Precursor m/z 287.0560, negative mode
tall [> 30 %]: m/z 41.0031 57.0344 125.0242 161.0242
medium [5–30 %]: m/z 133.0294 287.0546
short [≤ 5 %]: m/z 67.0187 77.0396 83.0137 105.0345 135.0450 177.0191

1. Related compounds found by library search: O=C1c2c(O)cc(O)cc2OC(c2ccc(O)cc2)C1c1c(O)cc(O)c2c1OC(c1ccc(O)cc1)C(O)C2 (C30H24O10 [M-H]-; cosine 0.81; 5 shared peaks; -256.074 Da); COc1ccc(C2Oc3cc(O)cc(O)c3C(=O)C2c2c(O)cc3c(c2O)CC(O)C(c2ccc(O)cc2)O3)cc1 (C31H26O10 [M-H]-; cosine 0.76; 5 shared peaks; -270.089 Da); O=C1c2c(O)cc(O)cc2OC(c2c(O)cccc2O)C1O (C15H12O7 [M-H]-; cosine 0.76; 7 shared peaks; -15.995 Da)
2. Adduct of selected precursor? [M-H]-
3. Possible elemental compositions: C15H12O6 (-0.4 ppm), C9H13FN6S2 (+2.0 ppm), C8H12N6O4S (-2.8 ppm), C9H13N4O5P (+3.2 ppm), C10H12F4O5 (+4.1 ppm); 30 CHNOPSFCl formulas within 5 ppm
4. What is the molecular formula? C15H12O6
5. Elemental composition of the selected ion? C15H11O6-
6. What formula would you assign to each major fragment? 161.0242 C9H5O3-; 125.0242 C6H5O3-; 57.0344 C3H5O-
7. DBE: 10
8. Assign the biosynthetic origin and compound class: Shikimates and Phenylpropanoids > Flavonoids > Flavanones
9. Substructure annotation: ketone; phenol; benzene ring
10. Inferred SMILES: O=C1CC(c2c(O)cccc2O)Oc2cc(O)cc(O)c21
11. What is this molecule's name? 4H-1-Benzopyran-4-one, 2-(2,6-dihydroxyphenyl)-2,3-dihydro-5,7-dihydroxy-, (2S)-
12. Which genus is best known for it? Scutellaria
13. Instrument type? Orbitrap ID-X, MSn scans merged into one pseudo-MS2
14. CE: stepped or merged NCE 20/30/40/60
